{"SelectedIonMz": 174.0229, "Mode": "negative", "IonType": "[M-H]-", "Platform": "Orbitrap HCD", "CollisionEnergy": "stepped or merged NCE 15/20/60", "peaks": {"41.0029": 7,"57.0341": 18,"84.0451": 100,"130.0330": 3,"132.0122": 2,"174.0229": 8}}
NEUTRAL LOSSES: CO2 (carbon dioxide) to 130.0330
FORMULA: C6H9NO3S
GROUPS: carboxylic acid; amide; thioether
SMILES: CC(=O)N1CSCC1C(=O)O
